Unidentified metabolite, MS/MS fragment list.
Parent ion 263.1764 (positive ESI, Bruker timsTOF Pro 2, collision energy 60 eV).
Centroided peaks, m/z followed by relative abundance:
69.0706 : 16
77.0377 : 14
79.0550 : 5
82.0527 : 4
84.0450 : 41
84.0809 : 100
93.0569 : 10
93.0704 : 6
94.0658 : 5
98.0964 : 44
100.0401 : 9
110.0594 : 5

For [M+H]+ the neutral molecule weighs 263.1764 - 1.0073 = 262.1691.
Within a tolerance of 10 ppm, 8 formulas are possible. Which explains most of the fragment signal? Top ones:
C12H23FN2O3 -0.6 ppm, 82%
C15H22N2O2 +3.8 ppm, 100%
C12H26N2O2S -9.1 ppm, 82%
C8H19FN8O +9.7 ppm, 91%
Assigning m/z 100.0401 as C4H6NO2+ works for C15H22N2O2; the same peak has no subformula in C8H19FN8O.
The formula C15H22N2O2 best accounts for the observed fragments, at +3.8 ppm and RDBE 6.
Taking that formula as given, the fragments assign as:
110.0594 C6H8NO+, loss of C9H15NO
100.0401 C4H6NO2+, loss of C11H17N
98.0964 C6H12N+, loss of C9H11NO2
93.0704 C7H9+, loss of C8H14N2O2
93.0569 C6H7N+, loss of C9H16NO2
84.0809 C5H10N+, loss of C10H13NO2
84.0450 C4H6NO+, loss of C11H17NO
77.0377 C6H5+, loss of C9H18N2O2
69.0706 C5H9+, loss of C10H14N2O2
Which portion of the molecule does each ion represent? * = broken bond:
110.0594 *C(=O)N1CC2(CC2)C1
98.0964 *CN(*)C1CCCC1
84.0809 *N1CC2(CC2)C1
84.0450 *C1CC(=O)N(*)C1
It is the C15H22N2O2 compound drawn as O=C(C1CC(=O)N(C2CCCC2)C1)N1CC2(CC2)C1.
